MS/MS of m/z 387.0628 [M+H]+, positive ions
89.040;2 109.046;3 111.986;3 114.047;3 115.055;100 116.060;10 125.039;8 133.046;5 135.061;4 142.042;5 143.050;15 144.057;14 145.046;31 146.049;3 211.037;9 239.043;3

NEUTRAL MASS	386.0548
FORMULA	C16H13F3N2O4S
FRAGMENTS	211.037 C11H6F3O+; 145.046 C7H7F2O+; 144.057 C10H8O+; 142.042 C10H6O+; 125.039 C7H6FO+
RDBE	10
NAME	2-[({2-[2-(trifluoromethoxy)phenyl]cyclopropyl}formamido)methyl]-1,3-thiazole-4-carboxylic acid
SMILES	O=C(O)c1csc(CNC(=O)C2CC2c2ccccc2OC(F)(F)F)n1
INSTRUMENT	Bruker timsTOF Pro 2
COLLISION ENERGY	60 eV
CCS	177.4
